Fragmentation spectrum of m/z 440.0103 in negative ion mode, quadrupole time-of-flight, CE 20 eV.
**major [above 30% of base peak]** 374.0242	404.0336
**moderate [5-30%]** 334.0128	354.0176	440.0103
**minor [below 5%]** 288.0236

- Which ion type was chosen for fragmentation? [M+Cl]-
- Predicted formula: C17H15ClF3NO3S
- What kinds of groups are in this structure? amide, alcohol, benzene ring, thiophene, trifluoromethyl, aryl chloride
- Identity: N-{1-[4-chloro-2-(trifluoromethyl)phenyl]-2-hydroxyethyl}-4H,6H,7H-thieno[3,2-c]pyran-2-carboxamide
- Output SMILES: O=C(NC(CO)c1ccc(Cl)cc1C(F)(F)F)c1cc2c(s1)CCOC2
